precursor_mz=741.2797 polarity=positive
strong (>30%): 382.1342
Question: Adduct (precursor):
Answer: [2M+Na]+
Question: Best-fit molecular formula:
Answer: C19H19F2N3O2
Question: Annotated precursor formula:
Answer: C38H38F4N6NaO4+
Question: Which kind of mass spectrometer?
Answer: Bruker timsTOF Pro 2
Question: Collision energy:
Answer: stepped 20/40/60 eV
Question: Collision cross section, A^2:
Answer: 253.2
